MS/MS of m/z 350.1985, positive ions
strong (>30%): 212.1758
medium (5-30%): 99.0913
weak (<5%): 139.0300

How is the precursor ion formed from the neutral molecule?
[M+H]+
Candidate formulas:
C17H24FN5O2 (-0.5 ppm), C12H25ClFN9 (+1.9 ppm), C16H31NO5S (-3.1 ppm), C12H27N7O3S (+4.6 ppm); 15 CHNOPSFCl formulas within 5 ppm
Formula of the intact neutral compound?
C17H24FN5O2
Annotate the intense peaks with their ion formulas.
212.1758 C11H22N3O+, 139.0300 C6H4FN2O+, 99.0913 C5H11N2+
Which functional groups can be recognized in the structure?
amide; tertiary amine; urea; pyridine; piperidine; piperazine; aryl fluoride
Q: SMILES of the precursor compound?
O=C(CN1CCN(C(=O)Nc2ccc(F)cn2)CC1)N1CCCCC1
Which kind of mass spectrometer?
Orbitrap ID-X
Which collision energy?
20% (normalized)
